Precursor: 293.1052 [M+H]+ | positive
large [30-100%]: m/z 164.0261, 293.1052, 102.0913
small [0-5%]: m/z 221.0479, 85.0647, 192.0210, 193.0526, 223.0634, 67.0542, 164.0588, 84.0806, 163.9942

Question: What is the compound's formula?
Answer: C15H17ClN2O2
Question: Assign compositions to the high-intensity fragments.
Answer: 221.0479 C11H10ClN2O+, 164.0261 C9H7ClN+, 102.0913 C5H12NO+, 85.0647 C5H9O+
Question: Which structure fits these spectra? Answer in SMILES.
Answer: c1cc2c(CC(=O)NCC3CCOC3)c[nH]c2cc1Cl
Question: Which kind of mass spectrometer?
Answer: Orbitrap ID-X
Question: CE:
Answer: NCE 20%
